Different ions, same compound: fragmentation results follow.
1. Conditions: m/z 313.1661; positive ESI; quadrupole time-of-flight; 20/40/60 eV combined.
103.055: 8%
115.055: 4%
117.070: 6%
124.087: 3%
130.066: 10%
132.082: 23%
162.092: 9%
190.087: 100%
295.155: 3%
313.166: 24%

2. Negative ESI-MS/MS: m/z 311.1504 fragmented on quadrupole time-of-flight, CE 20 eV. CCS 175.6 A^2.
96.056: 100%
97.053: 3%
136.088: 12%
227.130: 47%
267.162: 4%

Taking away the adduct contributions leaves 312.1588 from 313.1661 as [M+H]+; 312.1577 from 311.1504 as [M-H]-.
Formula	C17H20N4O2
Fragments	from the [M+H]+ precursor, 190.087 C11H12NO2+, 162.092 C10H12NO+, 132.082 C9H10N+, 130.066 C9H8N+, 103.055 C8H7+
Smiles	Cc1nnc(CN2Cc3ccccc3C(C(=O)O)C2)n1C1CC1
